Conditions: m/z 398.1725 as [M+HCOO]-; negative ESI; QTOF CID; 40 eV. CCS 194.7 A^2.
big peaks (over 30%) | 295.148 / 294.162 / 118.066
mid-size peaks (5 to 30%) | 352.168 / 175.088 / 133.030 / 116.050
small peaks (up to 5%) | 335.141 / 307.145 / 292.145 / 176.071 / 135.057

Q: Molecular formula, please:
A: C20H23N3O3
Q: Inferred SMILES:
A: CC(CNC(=O)c1cccc(OCC(N)=O)c1)N1CCc2ccccc21
